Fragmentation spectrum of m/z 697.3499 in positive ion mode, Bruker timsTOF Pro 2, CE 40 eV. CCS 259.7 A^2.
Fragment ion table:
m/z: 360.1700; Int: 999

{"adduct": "[2M+Na]+", "formula": "C17H24FN3O3", "precursor_ion": "C34H48F2N6NaO6+"}
